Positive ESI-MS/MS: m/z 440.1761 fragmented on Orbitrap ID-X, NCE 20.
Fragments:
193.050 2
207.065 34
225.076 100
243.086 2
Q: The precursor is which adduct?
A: [M+NH4]+
Q: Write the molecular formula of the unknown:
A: C17H26O12
Q: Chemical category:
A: Prenol lipids / Terpene glycosides
Q: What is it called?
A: Lamiide
Q: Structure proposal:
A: COC(=O)C1=COC(OC2OC(CO)C(O)C(O)C2O)C2C1(O)CC(O)C2(C)O
